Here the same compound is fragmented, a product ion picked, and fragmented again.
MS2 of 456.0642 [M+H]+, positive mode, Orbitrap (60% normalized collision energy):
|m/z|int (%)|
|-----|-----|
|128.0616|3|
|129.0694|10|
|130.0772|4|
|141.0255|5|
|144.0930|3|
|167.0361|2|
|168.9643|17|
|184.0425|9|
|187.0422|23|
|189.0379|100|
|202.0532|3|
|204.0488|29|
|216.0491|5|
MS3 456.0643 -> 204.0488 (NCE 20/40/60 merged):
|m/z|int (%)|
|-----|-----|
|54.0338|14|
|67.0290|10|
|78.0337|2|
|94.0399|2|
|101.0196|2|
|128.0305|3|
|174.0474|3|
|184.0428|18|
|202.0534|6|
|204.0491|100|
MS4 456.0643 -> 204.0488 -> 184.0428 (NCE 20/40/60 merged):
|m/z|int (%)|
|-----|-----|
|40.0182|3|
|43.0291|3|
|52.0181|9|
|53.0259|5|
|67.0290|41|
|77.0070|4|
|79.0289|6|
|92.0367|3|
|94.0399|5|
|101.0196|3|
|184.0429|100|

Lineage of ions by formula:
C18H18BrF3N5O+ -(C12H13BrO)-> C6H5F3N5+ -(FH)-> C6H4F2N5+
Question: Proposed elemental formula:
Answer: C18H17BrF3N5O
Question: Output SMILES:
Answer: FC(F)(F)c1nnc2ccc(NCC3(c4cccc(Br)c4)CCOCC3)nn12
